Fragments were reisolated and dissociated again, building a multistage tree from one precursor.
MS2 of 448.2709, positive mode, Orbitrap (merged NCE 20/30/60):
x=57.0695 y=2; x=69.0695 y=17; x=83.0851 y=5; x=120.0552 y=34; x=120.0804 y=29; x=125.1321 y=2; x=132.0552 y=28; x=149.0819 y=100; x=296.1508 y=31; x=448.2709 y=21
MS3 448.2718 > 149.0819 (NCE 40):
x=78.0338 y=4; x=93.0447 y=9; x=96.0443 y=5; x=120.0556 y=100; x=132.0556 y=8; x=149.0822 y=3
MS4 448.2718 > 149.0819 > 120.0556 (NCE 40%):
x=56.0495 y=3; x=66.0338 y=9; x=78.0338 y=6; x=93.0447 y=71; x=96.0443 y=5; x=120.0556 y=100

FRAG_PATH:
C26H34N5O2+ -(C19H25NO2)-> C7H9N4+ -(CH3N)-> C6H6N3+
1. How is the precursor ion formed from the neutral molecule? [M+H]+
2. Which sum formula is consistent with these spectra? C26H33N5O2
3. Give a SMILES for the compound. CC(C)C1CCC(C(=O)NC(Cc2ccccc2)C(=O)NCc2nnc3ccccn23)CC1
